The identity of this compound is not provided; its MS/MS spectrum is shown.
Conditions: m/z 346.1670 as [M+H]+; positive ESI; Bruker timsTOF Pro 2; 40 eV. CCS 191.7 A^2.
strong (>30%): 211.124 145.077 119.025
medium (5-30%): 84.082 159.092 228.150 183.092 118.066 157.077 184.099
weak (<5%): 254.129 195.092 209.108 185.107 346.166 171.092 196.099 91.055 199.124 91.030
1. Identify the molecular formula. C20H19N5O
2. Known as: 4-[2-(4-phenyl-1H-imidazol-2-yl)piperidine-1-carbonyl]-1H-pyrrole-2-carbonitrile
3. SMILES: N#Cc1cc(C(=O)N2CCCCC2c2nc(-c3ccccc3)c[nH]2)c[nH]1
